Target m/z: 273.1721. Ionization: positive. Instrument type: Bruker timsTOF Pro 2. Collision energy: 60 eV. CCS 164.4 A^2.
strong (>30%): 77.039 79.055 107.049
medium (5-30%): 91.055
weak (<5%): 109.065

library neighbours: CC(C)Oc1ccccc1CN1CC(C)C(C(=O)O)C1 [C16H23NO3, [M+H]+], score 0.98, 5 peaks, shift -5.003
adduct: [M+H]+
neutral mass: 272.1637
formula: C15H20N4O
smiles: CC(C)Oc1ccccc1CN1CC(n2ccnn2)C1
